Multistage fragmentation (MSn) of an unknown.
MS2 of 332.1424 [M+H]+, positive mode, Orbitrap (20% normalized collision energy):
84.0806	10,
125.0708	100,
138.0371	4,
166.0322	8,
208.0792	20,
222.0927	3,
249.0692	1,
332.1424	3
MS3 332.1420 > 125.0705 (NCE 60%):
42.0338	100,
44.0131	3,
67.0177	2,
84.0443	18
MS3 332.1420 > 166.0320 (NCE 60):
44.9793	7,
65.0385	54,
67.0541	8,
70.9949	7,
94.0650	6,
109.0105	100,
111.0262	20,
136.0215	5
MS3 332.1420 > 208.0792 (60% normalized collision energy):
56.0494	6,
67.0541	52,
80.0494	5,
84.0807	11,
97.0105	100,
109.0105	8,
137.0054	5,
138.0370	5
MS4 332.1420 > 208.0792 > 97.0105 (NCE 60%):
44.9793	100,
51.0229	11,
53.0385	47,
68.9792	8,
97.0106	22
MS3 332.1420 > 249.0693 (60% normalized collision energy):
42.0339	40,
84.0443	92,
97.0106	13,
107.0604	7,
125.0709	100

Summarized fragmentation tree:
C17H22N3O2S+ -(C11H13NOS)-> C6H9N2O+
C17H22N3O2S+ -(C9H14N2O)-> C8H8NOS+
C17H22N3O2S+ -(C6H8N2O)-> C11H14NOS+ -(C6H9NO)-> C5H5S+
1. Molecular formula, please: C17H21N3O2S
2. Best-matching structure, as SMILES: Cc1cc(OC2CCN(C(=O)Cc3ccsc3)CC2)nc(C)n1
